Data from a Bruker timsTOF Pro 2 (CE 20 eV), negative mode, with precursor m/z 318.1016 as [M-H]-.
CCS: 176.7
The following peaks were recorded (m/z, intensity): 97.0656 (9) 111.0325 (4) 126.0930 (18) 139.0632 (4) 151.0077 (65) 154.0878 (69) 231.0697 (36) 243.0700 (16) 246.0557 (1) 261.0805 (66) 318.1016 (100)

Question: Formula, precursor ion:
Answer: C16H17ClN3O2-
Question: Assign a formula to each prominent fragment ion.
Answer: 261.0805 C14H14ClN2O-; 231.0697 C13H12ClN2-; 154.0878 C8H12NO2-; 151.0077 C7H4ClN2-; 126.0930 C7H12NO-
Question: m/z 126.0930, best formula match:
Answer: C7H12NO-
Question: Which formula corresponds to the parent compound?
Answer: C16H18ClN3O2
Question: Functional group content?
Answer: amide, aniline nitrogen, nitrile, benzene ring, pyrrolidine, aryl chloride
Question: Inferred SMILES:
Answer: CNC(=O)C12CCOCC1CN(c1cc(Cl)ccc1C#N)C2
